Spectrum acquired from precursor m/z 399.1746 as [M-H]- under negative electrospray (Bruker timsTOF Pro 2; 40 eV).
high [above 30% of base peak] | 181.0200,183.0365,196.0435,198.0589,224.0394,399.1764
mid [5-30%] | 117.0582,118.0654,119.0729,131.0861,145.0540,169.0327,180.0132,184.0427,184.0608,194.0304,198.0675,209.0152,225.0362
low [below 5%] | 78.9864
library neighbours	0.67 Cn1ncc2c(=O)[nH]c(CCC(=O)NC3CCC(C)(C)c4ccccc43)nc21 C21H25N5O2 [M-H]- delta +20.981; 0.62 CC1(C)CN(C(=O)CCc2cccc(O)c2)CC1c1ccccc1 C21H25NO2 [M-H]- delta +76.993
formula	C22H28N2O3S
precursor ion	C22H27N2O3S-
smiles	Cc1ccc(S(C)(=O)=O)cc1NCC(=O)NC(C)c1ccc2c(c1)CCCC2
